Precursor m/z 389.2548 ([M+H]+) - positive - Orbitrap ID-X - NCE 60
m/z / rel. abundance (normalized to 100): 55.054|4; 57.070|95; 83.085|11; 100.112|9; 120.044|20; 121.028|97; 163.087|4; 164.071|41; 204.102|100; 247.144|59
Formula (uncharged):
C21H32N4O3
Report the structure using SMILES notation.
CC(C)(C)C(=O)Nc1ccc(C(=O)NCCNC(=O)NC2CCCCC2)cc1
Name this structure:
N-(2-(3-cyclohexylureido)ethyl)-4-pivalamidobenzamide
